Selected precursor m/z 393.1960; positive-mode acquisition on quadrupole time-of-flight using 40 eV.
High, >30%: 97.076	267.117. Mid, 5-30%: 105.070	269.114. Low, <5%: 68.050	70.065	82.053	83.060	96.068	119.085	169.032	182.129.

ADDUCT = [M+H]+
FORMULA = C19H28N4O3S
GROUPS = tertiary amine; sulfonamide; benzene ring; piperazine
SMILES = Cc1ccc(C)c(S(=O)(=O)N2CCN(Cc3noc(C(C)(C)C)n3)CC2)c1
NAME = 1-[(5-tert-butyl-1,2,4-oxadiazol-3-yl)methyl]-4-(2,5-dimethylbenzenesulfonyl)piperazine
